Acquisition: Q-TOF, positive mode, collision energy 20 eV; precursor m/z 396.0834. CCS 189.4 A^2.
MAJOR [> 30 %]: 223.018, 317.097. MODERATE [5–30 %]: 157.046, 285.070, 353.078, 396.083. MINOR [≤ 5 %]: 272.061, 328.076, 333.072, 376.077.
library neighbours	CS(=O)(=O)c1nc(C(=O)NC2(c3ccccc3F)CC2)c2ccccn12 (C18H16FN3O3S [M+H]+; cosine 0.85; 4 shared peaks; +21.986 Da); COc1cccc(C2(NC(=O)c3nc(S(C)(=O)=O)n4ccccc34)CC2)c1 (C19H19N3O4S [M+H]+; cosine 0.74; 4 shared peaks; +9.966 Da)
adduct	[M+H]+
formula	C17H15F2N3O4S
rdbe	11
smiles	CS(=O)(=O)c1nc(C(=O)NCc2cccc(OC(F)F)c2)c2ccccn12
